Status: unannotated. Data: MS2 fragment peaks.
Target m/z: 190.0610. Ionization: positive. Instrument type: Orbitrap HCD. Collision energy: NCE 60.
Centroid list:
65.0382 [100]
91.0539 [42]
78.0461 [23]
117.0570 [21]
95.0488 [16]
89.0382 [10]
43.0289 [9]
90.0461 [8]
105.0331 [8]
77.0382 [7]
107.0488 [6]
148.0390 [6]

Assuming [M+H]+, subtracting the adduct gives 190.0610 - 1.0073 = 189.0537 Da for the neutral.
My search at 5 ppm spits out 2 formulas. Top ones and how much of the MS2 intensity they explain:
C9H7N3O2 -0.5 ppm, 100%
C6H11ClF3N +2.7 ppm, 0%
For C9H7N3O2, m/z 95.0488 corresponds to C6H7O+; C6H11ClF3N offers no such fragment.
best_formula=C9H7N3O2 ppm_error=-0.5 rdbe=8
Proposed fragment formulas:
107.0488 C7H7O+, loss of C2HN3O
105.0331 C7H5O+, loss of C2H3N3O; benzoyl
95.0488 C6H7O+, loss of C3HN3O
89.0382 C7H5+, loss of C2H3N3O2
78.0461 C6H6+, loss of C3H2N3O2
77.0382 C6H5+, loss of C3H3N3O2; phenyl
Product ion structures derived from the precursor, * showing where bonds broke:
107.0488 *C(=O)c1ccc(*)cc1
105.0331 *C(=O)c1ccc(*)cc1
78.0461 *c1ccc(*)cc1
77.0382 *c1ccc(*)cc1
The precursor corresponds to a C9H7N3O2 species with structure O=C(O)c1ccc(-n2ccnn2)cc1.
